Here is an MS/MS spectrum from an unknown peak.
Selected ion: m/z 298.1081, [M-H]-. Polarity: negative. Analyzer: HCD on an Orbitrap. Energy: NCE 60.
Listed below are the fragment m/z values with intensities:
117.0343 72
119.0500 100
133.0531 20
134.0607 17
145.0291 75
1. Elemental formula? C17H17NO4
2. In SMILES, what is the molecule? O=C(C=Cc1ccc(O)cc1)NCC(O)c1ccc(O)cc1
3. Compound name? N-trans-p-Coumaroyloctopamine
